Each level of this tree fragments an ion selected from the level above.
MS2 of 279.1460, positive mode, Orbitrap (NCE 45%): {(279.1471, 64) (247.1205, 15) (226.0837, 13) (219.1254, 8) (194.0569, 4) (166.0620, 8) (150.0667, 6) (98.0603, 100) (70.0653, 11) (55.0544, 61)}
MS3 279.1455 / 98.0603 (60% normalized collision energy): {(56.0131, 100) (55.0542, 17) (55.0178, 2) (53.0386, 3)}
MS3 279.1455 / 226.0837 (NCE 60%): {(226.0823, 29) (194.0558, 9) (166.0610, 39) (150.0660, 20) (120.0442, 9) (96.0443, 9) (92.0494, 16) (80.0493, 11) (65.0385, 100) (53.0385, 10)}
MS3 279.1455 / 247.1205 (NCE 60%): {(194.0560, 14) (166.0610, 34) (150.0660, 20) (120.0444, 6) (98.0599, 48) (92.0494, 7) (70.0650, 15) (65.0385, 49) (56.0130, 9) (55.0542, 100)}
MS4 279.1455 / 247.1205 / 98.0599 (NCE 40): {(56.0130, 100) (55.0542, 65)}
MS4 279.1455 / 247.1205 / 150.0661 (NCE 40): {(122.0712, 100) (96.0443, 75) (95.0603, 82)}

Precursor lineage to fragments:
C13H19N4O3+, minus C8H11N3O2 gives C5H8NO+
C13H19N4O3+, minus CH9O2 gives C12H10N4O+
C13H19N4O3+, minus CH4O gives C12H15N4O2+, minus C7H7N3O gives C5H8NO+
C13H19N4O3+, minus CH4O gives C12H15N4O2+, minus C5H7NO gives C7H8N3O+
ADDUCT: [M+H]+
FORMULA: C13H18N4O3
SMILES: c12nnc(C(=O)N3CCCC3)n1CC(C(=O)OC)CC2
